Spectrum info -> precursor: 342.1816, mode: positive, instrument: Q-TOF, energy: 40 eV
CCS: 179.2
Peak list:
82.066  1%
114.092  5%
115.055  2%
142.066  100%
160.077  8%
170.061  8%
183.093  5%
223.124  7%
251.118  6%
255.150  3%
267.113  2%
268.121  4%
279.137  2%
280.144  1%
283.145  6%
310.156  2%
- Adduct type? [M+H]+
- Best-fit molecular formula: C19H23N3O3
- Give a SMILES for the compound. c12ccc(C)cc1ccc(C(=O)N1CCCC1(COC)C(=O)NC)n2
